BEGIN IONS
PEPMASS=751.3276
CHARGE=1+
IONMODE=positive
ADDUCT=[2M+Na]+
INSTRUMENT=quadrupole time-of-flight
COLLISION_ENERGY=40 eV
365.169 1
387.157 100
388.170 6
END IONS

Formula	C21H21FN4O
Precursor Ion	C42H42F2N8NaO2+
